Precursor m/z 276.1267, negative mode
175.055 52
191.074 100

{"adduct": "[M-H]-", "formula": "C13H16FN5O", "smiles": "CC(C)NC(=O)NCc1nc(-c2ccc(F)cc2)n[nH]1", "instrument": "Bruker timsTOF Pro 2", "collision_energy": "40 eV", "ccs": "166.1"}
